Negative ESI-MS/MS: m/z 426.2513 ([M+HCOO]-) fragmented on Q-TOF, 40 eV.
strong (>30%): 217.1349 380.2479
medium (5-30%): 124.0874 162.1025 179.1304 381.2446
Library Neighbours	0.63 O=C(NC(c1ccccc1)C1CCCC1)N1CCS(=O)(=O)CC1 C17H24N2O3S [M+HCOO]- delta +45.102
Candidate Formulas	C22H31N5O (+0.6 ppm), C19H40FNOS2 (-1.1 ppm), C14H35N7O3S (+2.3 ppm), C18H39NO5S (-4.7 ppm), C20H41Cl2NO (-9.0 ppm); 23 CHNOPSFCl formulas within 10 ppm
Formula	C22H31N5O
Rdbe	10
Smiles	N1(Cc2ccccc2)CCC(C(=O)NC2CCc3nnc(C(C)C)n3C2)CC1
